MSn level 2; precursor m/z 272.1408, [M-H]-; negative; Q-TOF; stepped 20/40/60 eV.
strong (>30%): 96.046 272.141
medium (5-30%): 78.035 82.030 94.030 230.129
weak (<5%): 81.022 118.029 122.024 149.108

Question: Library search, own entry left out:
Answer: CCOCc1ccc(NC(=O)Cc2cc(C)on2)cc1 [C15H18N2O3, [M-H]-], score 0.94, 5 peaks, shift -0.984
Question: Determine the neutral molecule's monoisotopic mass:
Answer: 273.1477
Question: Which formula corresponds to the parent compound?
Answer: C15H19N3O2
Question: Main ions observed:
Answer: 96.046 C5H6NO-; 82.030 C4H4NO-; 78.035 C5H4N-
Question: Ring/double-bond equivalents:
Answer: 8
Question: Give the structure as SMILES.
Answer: CCNCc1cccc(NC(=O)Cc2cc(C)on2)c1
